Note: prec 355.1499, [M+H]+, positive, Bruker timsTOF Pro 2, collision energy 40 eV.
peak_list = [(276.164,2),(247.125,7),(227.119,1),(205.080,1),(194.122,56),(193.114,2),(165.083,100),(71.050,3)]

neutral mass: 354.1413
candidate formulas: C15H28FO4PS (-1.0 ppm), C17H23FN2O3S (+3.6 ppm), C11H24FN6O2PS (+6.5 ppm), C14H19FN6O4 (-7.2 ppm), C15H23ClN6S (+9.3 ppm); 75 CHNOPSFCl formulas within 10 ppm
formula: C17H23FN2O3S
fragments: 247.125 C14H16FN2O+; 165.083 C9H10FN2+
groups: amide; sulfone; aniline nitrogen; benzene ring; aryl fluoride
smiles: CCCN1CCN(C(=O)C2(S(C)(=O)=O)CCC2)c2cc(F)ccc21
name: 6-fluoro-4-(1-methanesulfonylcyclobutanecarbonyl)-1-propyl-1,2,3,4-tetrahydroquinoxaline
